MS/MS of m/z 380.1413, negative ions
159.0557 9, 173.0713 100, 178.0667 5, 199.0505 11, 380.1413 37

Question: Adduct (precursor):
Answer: [M-H]-
Question: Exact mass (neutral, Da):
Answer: 381.1489
Question: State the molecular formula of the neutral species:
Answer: C21H20FN3O3
Question: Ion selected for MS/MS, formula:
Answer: C21H19FN3O3-
Question: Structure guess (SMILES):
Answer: COc1cc2c(cc1F)CCC2NC(=O)Cn1c(C)nc2ccccc2c1=O
Question: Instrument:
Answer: Orbitrap ID-X
Question: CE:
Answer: NCE 20
